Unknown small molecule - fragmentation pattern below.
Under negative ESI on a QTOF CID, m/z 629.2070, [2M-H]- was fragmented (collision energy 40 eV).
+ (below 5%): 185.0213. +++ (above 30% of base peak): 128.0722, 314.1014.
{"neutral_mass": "315.1082", "precursor_ion": "C30H31F6N2O6-", "fragments": "314.1014 C15H15F3NO3-; 128.0722 C6H10NO2-", "formula": "C15H16F3NO3", "rdbe": "7", "groups": "carboxylic acid; amide; benzene ring; trifluoromethyl", "smiles": "C(F)(F)(F)c1cccc(CC(=O)NC2(C(=O)O)CCCC2)c1"}
